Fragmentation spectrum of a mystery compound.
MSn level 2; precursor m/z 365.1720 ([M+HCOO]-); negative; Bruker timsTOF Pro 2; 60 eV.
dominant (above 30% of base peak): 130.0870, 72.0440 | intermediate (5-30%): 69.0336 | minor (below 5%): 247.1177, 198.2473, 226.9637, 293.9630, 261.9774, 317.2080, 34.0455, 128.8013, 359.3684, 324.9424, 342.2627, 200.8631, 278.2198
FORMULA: C17H24N2O4
SMILES: O=C(NCc1cccc2c1CCOC2)N1CCC(O)C(CO)C1
